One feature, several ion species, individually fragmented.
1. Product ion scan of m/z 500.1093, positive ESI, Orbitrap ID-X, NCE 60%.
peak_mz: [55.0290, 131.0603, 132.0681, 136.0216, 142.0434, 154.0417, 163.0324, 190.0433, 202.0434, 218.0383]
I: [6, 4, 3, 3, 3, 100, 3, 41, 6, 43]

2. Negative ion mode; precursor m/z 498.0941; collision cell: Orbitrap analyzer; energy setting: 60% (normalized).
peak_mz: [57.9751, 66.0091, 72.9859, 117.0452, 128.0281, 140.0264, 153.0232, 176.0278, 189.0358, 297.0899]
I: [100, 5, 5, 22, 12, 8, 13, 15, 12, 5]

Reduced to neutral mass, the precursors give 499.1020 from 500.1093 as [M+H]+; 499.1014 from 498.0941 as [M-H]-.
{"formula": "C22H22ClN7OS2", "fragments": "from the [M+H]+ precursor, 218.0383 C10H8N3OS+, 202.0434 C10H8N3S+, 190.0433 C9H8N3S+, 154.0417 C8H9ClN+", "smiles": "O=C(CSc1nnc(CNc2ccc(C)c(Cl)c2)n1-c1ccccc1)Nc1nnc(CC)s1"}
